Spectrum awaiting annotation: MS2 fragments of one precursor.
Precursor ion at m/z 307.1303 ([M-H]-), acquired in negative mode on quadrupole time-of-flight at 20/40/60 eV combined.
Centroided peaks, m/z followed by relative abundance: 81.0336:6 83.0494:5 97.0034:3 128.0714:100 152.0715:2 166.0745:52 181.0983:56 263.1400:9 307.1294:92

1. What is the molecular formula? C15H20N2O5
2. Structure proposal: Cc1ccoc1C(=O)N(C)CC(=O)N1CCCC(C(=O)O)C1
3. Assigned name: 1-{2-[N-methyl-1-(3-methylfuran-2-yl)formamido]acetyl}piperidine-3-carboxylic acid
